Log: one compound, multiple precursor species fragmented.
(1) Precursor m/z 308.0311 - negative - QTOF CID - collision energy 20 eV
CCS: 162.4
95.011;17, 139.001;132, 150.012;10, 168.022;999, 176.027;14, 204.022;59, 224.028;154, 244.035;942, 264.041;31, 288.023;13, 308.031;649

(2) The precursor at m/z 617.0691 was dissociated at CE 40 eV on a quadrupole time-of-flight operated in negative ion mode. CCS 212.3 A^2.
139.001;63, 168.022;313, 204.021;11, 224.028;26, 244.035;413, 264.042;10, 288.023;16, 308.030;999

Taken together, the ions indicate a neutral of 309.0384 from 308.0311 as [M-H]-; 309.0382 from 617.0691 as [2M-H]-.
Question: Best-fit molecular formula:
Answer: C12H11ClF3NO3
Question: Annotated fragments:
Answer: from the [2M-H]- precursor, 308.030 C12H10ClF3NO3-, 244.035 C11H9ClF2NO-, 168.022 C8H7ClNO-, 139.001 C4H2F3O2-
Question: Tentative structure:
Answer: Cc1cc(Cl)ccc1C(=O)NC(CC(=O)O)C(F)(F)F
